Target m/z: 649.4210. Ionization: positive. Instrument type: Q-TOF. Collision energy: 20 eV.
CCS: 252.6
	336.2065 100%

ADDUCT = [2M+Na]+
FORMULA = C19H27N3O
PRECURSOR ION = C38H54N6NaO2+
RDBE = 8
